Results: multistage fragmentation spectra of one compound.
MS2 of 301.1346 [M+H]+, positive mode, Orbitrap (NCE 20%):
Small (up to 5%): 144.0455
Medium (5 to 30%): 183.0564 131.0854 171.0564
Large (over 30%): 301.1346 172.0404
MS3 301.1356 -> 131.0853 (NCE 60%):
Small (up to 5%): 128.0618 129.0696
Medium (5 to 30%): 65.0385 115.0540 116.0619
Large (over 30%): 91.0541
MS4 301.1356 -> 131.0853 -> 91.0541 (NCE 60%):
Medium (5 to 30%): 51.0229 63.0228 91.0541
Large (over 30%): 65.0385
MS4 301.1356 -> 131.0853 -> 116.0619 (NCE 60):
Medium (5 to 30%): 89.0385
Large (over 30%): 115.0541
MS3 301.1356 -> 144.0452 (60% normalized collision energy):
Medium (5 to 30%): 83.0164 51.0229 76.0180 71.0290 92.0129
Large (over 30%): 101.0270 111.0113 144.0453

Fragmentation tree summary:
C17H18FN2O2+ -(C7H7FN2O2)-> C10H11+ -(C3H4)-> C7H7+
C17H18FN2O2+ -(C7H7FN2O2)-> C10H11+ -(CH3)-> C9H8+
Top-ranked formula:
C17H17FN2O2
Can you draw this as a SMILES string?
C1(c2ccccc2)CCN(C(=O)c2ncc(OC)cc2F)C1
